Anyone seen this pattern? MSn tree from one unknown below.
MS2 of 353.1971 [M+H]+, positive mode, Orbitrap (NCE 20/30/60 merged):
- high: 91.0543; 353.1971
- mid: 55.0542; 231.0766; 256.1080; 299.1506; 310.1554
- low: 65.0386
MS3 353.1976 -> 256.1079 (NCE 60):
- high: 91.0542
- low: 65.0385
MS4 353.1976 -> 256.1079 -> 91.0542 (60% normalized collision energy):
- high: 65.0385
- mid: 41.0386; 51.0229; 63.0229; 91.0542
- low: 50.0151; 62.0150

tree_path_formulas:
C20H25N4O2+ -(C6H11N)-> C14H14N3O2+ -(C7H7N3O2)-> C7H7+
Question: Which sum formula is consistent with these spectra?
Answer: C20H24N4O2
Question: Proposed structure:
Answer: O=C(c1cnc(OCc2ccccc2)cn1)N1CCN(CC2CC2)CC1
